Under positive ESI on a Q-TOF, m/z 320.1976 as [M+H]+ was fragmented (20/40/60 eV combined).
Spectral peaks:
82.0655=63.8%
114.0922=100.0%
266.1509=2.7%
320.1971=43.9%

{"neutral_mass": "319.1896", "precursor_ion": "C17H26N3O3+", "fragments": "114.0922 C6H12NO+, 82.0655 C5H8N+", "formula": "C17H25N3O3", "rdbe": "7", "groups": "amide; methoxy; tertiary amine; pyridine; pyrrolidine", "name": "(2S,4S)-N-{[2-(cyclopropylmethoxy)pyridin-4-yl]methyl}-4-methoxy-1-methylpyrrolidine-2-carboxamide", "smiles": "COC1CC(C(=O)NCc2ccnc(OCC3CC3)c2)N(C)C1"}
